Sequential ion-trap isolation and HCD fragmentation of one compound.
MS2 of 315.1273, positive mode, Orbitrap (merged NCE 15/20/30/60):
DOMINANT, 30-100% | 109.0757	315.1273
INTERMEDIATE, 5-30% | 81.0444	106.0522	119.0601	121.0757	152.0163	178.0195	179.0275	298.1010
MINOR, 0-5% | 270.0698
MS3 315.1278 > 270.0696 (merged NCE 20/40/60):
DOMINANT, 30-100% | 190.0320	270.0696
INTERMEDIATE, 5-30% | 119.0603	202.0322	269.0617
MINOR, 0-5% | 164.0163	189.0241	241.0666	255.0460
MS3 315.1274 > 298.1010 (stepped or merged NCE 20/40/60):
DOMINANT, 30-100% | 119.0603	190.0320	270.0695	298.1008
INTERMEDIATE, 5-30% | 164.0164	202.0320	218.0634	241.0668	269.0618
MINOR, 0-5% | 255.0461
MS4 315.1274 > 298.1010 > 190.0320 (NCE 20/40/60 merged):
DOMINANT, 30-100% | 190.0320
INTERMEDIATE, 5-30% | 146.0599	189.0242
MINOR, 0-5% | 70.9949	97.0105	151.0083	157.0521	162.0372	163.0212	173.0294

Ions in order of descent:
C16H19N4OS+ -(C2H7N)-> C14H12N3OS+
C16H19N4OS+ -(H3N)-> C16H16N3OS+ -(C6H8N2)-> C10H8NOS+
Q: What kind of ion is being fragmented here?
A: [M+H]+
Q: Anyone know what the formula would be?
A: C16H18N4OS
Q: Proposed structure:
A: s1c(N2CC(Cn3ccnc3)C2)nc2ccc(OCC)cc12
